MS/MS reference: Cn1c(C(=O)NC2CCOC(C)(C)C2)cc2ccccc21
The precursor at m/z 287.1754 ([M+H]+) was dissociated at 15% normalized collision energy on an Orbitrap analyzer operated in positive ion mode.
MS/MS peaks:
95.0854/745 (C7H11+)
113.0960/228 (C7H13O+)
132.0807/204 (C9H10N+)
158.0599/194 (C10H8NO+)
175.0865/999 (C10H11N2O+)
188.1069/104
201.1021/122 (C12H13N2O+)
287.1754/181 (C17H23N2O2+)
